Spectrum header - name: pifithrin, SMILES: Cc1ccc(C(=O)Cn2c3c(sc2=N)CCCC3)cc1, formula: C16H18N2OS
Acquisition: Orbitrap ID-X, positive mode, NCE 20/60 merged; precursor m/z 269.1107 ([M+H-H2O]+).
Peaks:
major (>30%): [241.080 [C14H13N2S+], 269.111 [C16H17N2S+]]
minor (<5%): [79.054 [C6H7+], 105.070 [C8H9+], 131.073, 157.076, 227.077]
